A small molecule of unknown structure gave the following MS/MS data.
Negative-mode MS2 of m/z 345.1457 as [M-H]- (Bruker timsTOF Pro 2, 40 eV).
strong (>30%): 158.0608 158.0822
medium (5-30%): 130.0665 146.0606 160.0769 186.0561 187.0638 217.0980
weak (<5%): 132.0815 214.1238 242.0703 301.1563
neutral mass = 346.1529
precursor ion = C18H21N2O5-
fragments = 217.0980 C12H13N2O2-, 158.0822 C7H12NO3-, 158.0608 C10H8NO-
formula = C18H22N2O5
rdbe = 9
groups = carboxylic acid; amide; lactam; benzene ring
smiles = N1(C)C(=O)CC(C(=O)N(CC(=O)O)C2CCOCC2)c2ccccc21
